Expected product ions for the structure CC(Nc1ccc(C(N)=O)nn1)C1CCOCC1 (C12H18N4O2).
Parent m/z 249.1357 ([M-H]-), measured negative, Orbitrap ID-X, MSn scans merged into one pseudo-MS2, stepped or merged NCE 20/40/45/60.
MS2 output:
30-100%: 249.136 / 94.041
5-30%: 206.130 / 41.998 / 120.057 / 137.047 / 40.019
0-5%: 93.046
